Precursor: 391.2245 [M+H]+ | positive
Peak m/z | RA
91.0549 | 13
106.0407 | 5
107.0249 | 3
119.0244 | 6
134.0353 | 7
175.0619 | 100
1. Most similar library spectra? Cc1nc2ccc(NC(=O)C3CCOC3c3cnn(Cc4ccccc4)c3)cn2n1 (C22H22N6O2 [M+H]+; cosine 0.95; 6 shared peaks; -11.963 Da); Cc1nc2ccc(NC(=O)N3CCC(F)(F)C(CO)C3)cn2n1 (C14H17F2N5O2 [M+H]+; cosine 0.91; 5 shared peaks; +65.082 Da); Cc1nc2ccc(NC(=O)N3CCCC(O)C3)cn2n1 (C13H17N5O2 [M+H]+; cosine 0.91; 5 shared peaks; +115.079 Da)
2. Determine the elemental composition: C22H26N6O
3. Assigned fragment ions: 175.0619 C8H7N4O+; 91.0549 C7H7+
4. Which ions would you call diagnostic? 91.0549 = benzyl/tropylium
5. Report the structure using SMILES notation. Cc1nc2ccc(NC(=O)N3CCC4(CCN(Cc5ccccc5)C4)C3)cn2n1
6. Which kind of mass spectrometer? Bruker timsTOF Pro 2
7. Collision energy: 60 eV
8. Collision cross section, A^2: 203.1
